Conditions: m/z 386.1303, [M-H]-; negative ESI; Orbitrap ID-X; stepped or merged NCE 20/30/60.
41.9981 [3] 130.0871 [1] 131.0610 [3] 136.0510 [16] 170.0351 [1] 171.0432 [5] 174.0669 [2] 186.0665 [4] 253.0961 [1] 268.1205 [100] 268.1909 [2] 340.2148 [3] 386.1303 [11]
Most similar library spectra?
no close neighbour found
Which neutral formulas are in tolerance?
C18H19ClFN7 (+0.3 ppm), C10H20ClF6N7 (+0.7 ppm), C12H20F3N5O6 (+2.6 ppm), C18H21N5O3S (+2.8 ppm), C17H23ClF5NO (-3.2 ppm); 56 CHNOPSFCl formulas within 5 ppm
Best-fit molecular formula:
C18H21N5O3S
Any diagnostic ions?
41.9981 = cyanate
Which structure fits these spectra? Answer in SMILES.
N(C(=O)c1ccc2c(c1)ncn2C)c1c(C)nn(C2CCS(=O)(=O)C2)c1C
